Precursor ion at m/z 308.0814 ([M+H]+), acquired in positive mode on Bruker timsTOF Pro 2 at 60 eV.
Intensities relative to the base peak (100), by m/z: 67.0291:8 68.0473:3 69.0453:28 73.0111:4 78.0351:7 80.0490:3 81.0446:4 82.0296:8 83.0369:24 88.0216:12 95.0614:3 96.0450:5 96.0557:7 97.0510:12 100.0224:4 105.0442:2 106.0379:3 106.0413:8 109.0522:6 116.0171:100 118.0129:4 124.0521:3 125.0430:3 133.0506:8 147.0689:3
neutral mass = 307.0739
precursor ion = C12H14N5O3S+
formula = C12H13N5O3S
smiles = Cc1nc(Cc2noc(CCn3c(C)csc3=O)n2)no1
